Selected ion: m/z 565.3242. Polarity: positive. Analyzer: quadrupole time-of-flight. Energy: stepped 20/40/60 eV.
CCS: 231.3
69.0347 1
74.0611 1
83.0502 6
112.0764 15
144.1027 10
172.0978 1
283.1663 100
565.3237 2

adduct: [2M+H]+
formula: C14H22N2O4
fragments: 283.1663 C14H23N2O4+, 144.1027 C7H14NO2+, 112.0764 C6H10NO+, 83.0502 C5H7O+
smiles: C1(C)CC(=O)NC(C(=O)N2CCOC3(CCOC3)C2)C1
